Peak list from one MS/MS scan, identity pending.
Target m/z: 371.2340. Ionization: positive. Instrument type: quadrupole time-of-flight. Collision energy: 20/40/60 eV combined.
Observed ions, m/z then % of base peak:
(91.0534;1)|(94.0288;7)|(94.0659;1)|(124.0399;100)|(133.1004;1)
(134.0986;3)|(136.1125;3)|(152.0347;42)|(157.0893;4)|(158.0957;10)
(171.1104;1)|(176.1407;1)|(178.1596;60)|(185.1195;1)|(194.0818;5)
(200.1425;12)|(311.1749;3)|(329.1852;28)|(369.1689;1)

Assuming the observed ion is [M+H]+, M is 371.2340 - 1.0073 = 370.2267 Da.
How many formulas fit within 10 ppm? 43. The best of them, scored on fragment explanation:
C19H31FN2O4 -0.2 ppm, 78%
C22H30N2O3 +2.9 ppm, 89%
C17H31ClN6O +5.2 ppm, 87%
C16H31N6O2P +5.7 ppm, 75%
C19H34N2O3S -6.2 ppm, 77%
Top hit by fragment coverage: C22H30N2O3 [+2.9 ppm, RDBE 9]
So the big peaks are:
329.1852 C19H25N2O3+, loss of propene (C3H6)
200.1425 C14H18N+, loss of C8H13NO3
194.0818 C10H12NO3+, loss of C12H19N
178.1596 C12H20N+, loss of C10H11NO3
158.0957 C11H12N+, loss of C11H19NO3
157.0893 C11H11N+, loss of C11H20NO3
152.0347 C7H6NO3+, loss of C15H25N
124.0399 C6H6NO2+, loss of C16H25NO
94.0288 C5H4NO+, loss of C17H27NO2
Identified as c1ccc(C(C)C)c(NC(=O)COc2cccnc2OC(C)C)c1C(C)C (molecular formula C22H30N2O3).
